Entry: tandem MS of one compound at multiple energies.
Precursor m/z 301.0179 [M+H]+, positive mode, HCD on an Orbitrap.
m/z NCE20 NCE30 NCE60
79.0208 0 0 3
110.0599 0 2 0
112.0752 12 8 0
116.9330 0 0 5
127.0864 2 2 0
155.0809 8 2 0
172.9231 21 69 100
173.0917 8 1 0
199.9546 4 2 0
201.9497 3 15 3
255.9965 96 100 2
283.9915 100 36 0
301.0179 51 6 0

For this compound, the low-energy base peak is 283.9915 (C11H11BrNO3+) and the high-energy base peak is 172.9231 (C5H2BrO2+).
Question: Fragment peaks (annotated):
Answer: 283.9915 C11H11BrNO3+; 255.9965 C10H11BrNO2+; 201.9497 C6H5BrNO2+; 172.9231 C5H2BrO2+; 112.0752 C6H10NO+
Question: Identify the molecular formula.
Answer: C11H13BrN2O3
Question: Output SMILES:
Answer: NC(=O)C1CCN(C(=O)c2ccc(Br)o2)CC1
